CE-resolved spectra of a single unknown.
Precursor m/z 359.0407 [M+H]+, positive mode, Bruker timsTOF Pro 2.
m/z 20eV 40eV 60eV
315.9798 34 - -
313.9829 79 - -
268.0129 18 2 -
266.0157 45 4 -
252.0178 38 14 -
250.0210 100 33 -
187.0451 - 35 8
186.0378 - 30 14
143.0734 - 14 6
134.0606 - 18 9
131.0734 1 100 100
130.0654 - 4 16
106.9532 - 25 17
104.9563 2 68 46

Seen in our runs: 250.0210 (C11H9ClN3S+) tops the low-energy scan, 131.0734 (C9H9N+) tops the high-energy scan.
Question: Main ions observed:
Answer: 313.9829 C11H9ClN3O2S2+; 250.0210 C11H9ClN3S+; 131.0734 C9H9N+; 130.0654 C9H8N+
Question: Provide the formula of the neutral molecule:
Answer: C13H15ClN4O2S2
Question: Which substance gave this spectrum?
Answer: 1-[(5-chloro-1,2,3-thiadiazol-4-yl)methyl]-N,N-dimethyl-2,3-dihydro-1H-indole-5-sulfonamide
Question: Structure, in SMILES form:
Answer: CN(C)S(=O)(=O)c1ccc2c(c1)CCN2Cc1nnsc1Cl
